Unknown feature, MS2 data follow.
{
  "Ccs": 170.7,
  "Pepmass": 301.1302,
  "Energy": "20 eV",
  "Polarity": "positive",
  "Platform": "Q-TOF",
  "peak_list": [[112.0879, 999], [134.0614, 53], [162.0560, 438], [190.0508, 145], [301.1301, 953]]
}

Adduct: [M+H]+
Fragments: 190.0508 C10H8NO3+, 162.0560 C9H8NO2+, 134.0614 C8H8NO+, 112.0879 C5H10N3+
Formula: C15H16N4O3
Groups: amide, lactam, benzene ring, pyrazole
Smiles: Cc1cc(NC(=O)CN2C(=O)COc3ccccc32)n(C)n1
Name: N-(1,3-dimethyl-1H-pyrazol-5-yl)-2-(3-oxo-3,4-dihydro-2H-1,4-benzoxazin-4-yl)acetamide
